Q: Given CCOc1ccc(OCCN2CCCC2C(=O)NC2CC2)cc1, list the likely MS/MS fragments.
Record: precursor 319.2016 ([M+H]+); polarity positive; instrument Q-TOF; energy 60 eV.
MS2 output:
strong (>30%): 96.0818 97.0892
medium (5-30%): 68.0509 82.0664 91.0552 109.0289 137.0602
weak (<5%): 109.0655
